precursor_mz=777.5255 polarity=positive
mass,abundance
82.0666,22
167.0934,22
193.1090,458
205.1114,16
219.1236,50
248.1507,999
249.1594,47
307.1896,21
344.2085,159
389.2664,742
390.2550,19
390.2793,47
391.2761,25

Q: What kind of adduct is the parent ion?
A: [2M+H]+
Q: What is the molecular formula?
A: C20H32N6O2
Q: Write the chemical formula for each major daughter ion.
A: 389.2664 C20H33N6O2+, 248.1507 C12H18N5O+, 193.1090 C9H13N4O+
Q: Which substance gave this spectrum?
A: 6-(4-{[cyclohexyl(methyl)carbamoyl]methyl}piperazin-1-yl)-N,N-dimethylpyridazine-3-carboxamide
Q: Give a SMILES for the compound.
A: CN(C)C(=O)c1ccc(N2CCN(CC(=O)N(C)C3CCCCC3)CC2)nn1
Q: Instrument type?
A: Bruker timsTOF Pro 2
Q: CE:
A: 60 eV
Q: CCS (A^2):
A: 277.4
